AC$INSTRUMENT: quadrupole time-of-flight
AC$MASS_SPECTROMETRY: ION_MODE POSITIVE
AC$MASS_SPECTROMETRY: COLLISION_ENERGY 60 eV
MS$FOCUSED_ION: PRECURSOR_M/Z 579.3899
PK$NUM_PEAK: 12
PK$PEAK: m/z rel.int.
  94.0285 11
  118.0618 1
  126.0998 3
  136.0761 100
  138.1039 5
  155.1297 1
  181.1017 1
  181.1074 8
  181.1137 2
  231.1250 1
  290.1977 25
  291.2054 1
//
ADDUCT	[2M+H]+
FORMULA	C15H23N5O
GROUPS	amide
SMILES	CC(C)c1nnc(CNC(=O)c2cccn2C(C)C)n1C
NAME	N-{[4-methyl-5-(propan-2-yl)-4H-1,2,4-triazol-3-yl]methyl}-1-(propan-2-yl)-1H-pyrrole-2-carboxamide
